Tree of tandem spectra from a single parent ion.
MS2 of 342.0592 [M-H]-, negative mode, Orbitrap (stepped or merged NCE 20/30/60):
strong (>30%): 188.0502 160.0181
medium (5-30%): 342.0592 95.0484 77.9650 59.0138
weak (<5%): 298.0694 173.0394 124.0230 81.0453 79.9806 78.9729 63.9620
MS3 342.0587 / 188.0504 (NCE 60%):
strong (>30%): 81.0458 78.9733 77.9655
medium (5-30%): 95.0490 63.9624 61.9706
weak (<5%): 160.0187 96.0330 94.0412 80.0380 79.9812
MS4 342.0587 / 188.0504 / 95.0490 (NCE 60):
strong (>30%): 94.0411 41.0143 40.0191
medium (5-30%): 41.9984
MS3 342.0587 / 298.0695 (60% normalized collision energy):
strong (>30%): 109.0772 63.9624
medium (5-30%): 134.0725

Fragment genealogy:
C13H16N3O4S2-, minus C7H6O2S gives C6H10N3O2S-
C13H16N3O4S2-, minus CO2 gives C12H16N3O2S2-
1. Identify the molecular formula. C13H17N3O4S2
2. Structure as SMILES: CCn1cc(S(=O)(=O)NC(CC(=O)O)c2ccsc2)nc1C
